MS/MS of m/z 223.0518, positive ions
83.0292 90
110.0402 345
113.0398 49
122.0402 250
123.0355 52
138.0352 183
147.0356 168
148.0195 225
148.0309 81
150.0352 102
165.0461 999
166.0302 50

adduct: [M+H]+
neutral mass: 222.0441
formula: C10H7FN2O3
fragments: 165.0461 C8H6FN2O+; 148.0195 C8H3FNO+; 147.0356 C8H4FN2+
rdbe: 8
smiles: n1(CC(=O)O)cnc2ccc(F)cc2c1=O
name: 2-(6-fluoro-4-oxo-3,4-dihydroquinazolin-3-yl)acetic acid
instrument: Orbitrap ID-X
collision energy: 60% (normalized)
